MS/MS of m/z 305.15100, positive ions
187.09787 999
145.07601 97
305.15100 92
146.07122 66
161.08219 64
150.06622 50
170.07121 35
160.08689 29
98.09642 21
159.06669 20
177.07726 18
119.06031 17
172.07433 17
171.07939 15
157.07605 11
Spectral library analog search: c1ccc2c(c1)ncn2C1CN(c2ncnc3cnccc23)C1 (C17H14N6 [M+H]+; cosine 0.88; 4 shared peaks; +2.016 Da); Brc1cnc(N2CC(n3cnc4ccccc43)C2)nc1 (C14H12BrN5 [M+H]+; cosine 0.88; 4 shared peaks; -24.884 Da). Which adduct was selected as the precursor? [M+H]+. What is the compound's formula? C17H16N6. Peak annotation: 187.09787 C10H11N4+; 170.07121 C10H8N3+; 161.08219 C8H9N4+; 146.07122 C8H8N3+; 145.07601 C9H9N2+. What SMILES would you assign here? Cc1cc2c(N3CC(n4cnc5ccccc54)C3)nccn2n1. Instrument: Orbitrap ID-X. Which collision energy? NCE 30%.
